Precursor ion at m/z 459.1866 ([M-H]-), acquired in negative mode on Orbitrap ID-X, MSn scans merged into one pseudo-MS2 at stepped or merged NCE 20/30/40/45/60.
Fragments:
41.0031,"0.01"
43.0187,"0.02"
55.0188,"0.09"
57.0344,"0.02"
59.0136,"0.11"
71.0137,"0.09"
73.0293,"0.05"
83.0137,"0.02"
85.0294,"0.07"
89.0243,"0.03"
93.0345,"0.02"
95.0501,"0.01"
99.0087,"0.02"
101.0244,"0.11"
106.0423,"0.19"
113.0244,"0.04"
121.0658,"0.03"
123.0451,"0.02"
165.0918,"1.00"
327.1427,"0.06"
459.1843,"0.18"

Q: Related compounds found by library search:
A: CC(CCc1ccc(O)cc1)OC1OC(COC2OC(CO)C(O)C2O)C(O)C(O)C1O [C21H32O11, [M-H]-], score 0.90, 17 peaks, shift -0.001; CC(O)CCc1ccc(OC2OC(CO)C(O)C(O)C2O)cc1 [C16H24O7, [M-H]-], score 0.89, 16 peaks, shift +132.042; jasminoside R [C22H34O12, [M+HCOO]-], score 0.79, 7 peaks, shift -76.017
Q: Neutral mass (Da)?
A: 460.1945
Q: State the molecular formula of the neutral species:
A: C21H32O11
Q: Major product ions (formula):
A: 165.0918 C10H13O2-, 106.0423 C7H6O-, 101.0244 C4H5O3-, 85.0294 C4H5O2-, 73.0293 C3H5O2-, 71.0137 C3H3O2-, 59.0136 C2H3O2-, 55.0188 C3H3O-
Q: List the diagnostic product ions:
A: 113.0244 = hexuronic-acid or hexose ring fragment; 59.0136 = acetate or sugar cross-ring ion
Q: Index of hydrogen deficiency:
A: 6
Q: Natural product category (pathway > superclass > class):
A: Shikimates and Phenylpropanoids / Phenylethanoids (C6-C2) / Phenylethanoids
Q: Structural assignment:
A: CC(CCc1ccc(O)cc1)OC1OC(COC2OCC(O)(CO)C2O)C(O)C(O)C1O
Q: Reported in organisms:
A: Parthenocissus tricuspidata, Betula pubescens, among others
